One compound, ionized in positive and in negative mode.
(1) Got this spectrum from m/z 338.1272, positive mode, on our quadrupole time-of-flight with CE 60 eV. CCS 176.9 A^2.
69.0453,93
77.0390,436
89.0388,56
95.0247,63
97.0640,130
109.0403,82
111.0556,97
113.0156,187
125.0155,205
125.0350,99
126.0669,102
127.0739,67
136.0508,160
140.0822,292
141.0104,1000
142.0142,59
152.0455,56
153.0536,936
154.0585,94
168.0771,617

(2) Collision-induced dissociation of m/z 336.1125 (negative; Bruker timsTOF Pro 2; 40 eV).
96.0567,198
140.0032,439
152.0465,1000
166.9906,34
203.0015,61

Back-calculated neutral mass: 337.1199 from 338.1272 as [M+H]+; 337.1198 from 336.1125 as [M-H]-.
Question: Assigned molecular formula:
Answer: C16H20ClN3O3
Question: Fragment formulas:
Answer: from the [M-H]- precursor, 166.9906 C8H4ClO2-, 152.0465 C6H6N3O2-, 96.0567 C4H6N3-
Question: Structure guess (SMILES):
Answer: CCOc1c(Cl)cccc1CC(=O)Nc1c(C)nn(C)c1OC
